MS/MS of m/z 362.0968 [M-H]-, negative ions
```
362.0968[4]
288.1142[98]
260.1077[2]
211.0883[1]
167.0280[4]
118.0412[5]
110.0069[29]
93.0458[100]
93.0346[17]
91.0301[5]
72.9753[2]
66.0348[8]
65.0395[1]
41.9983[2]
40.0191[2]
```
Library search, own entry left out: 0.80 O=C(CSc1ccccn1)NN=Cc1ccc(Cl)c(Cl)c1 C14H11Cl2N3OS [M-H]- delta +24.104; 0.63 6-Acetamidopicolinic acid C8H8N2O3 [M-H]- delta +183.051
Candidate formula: C20H17N3O2S
Loss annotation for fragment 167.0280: C13H9NO
What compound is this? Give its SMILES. O=C(CSc1ccccn1)NN=Cc1cccc(Oc2ccccc2)c1
Instrument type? Orbitrap ID-X, MSn scans merged into one pseudo-MS2
Collision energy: merged NCE 20/30/40/60
